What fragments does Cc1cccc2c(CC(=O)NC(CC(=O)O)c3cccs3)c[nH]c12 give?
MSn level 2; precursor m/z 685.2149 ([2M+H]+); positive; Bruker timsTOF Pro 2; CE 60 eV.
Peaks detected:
strong (>30%): 144.0810 [C10H10N+] 189.1033 [C11H13N2O+]
medium (5-30%): 113.0044 144.0861 112.0224 [C5H6NS+] 146.0867 155.0149 [C7H7O2S+] 157.0117
